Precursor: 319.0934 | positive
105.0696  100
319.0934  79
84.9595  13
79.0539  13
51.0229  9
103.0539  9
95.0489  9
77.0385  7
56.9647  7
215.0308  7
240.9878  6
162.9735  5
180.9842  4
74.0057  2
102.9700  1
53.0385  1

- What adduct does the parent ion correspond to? [M+H]+
- Formulas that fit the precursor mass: C10H17F3N2O4S (0.0 ppm), C16H18N2OS2 (+0.2 ppm), C15H14N2O6 (+2.9 ppm), C9H16F2N2O8 (-4.2 ppm), C11H18F4N2S2 (+4.3 ppm); 34 CHNOPSFCl formulas within 5 ppm
- Molecular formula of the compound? C16H18N2OS2
- Identify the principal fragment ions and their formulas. 215.0308 C8H11N2OS2+; 105.0696 C8H9+; 103.0539 C8H7+; 79.0539 C6H7+; 77.0385 C6H5+
- Give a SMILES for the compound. CSc1nc2c(c(=O)n1CCc1ccccc1)SC(C)C2
- Which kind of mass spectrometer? Orbitrap ID-X, MSn scans merged into one pseudo-MS2
- Collision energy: merged NCE 15/20/30/40/60
